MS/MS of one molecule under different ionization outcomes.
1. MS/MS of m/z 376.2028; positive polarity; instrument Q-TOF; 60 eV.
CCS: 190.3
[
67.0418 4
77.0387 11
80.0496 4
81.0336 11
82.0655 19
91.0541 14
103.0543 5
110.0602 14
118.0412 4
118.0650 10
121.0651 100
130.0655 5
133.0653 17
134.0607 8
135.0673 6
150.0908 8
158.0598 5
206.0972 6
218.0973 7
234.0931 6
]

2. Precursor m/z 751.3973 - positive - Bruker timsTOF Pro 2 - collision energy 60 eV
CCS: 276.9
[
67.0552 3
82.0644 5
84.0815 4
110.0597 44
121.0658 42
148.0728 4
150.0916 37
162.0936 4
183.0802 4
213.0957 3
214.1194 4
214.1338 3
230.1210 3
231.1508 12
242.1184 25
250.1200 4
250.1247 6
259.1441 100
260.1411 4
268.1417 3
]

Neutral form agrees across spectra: 375.1955 from 376.2028 as [M+H]+; 375.1950 from 751.3973 as [2M+H]+.
1. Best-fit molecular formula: C23H25N3O2
2. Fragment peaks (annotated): from the [M+H]+ precursor, 133.0653 C9H9O+; 121.0651 C8H9O+; 110.0602 C6H8NO+; 91.0541 C7H7+; 82.0655 C5H8N+
3. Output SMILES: COc1ccc(C(CNC(=O)C23CC(CN2)C3)c2c[nH]c3ccccc23)cc1
